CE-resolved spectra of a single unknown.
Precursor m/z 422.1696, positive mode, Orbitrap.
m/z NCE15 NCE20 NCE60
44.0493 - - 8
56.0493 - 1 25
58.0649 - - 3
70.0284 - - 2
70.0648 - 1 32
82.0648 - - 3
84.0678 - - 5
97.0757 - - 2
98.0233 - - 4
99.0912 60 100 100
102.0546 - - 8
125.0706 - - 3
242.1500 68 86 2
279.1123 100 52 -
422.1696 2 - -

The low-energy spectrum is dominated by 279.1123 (C12H16ClN6+), the high-energy spectrum by 99.0912 (C5H11N2+).
1. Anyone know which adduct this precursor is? [M+H]+
2. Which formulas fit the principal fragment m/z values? 279.1123 C12H16ClN6+, 242.1500 C11H20N3O3+, 99.0912 C5H11N2+, 70.0648 C4H8N+, 56.0493 C3H6N+
3. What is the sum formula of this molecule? C18H24ClN7O3
4. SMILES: CCOC(=O)CCNC(=O)N1CCN(Cc2nnnn2-c2ccc(Cl)cc2)CC1
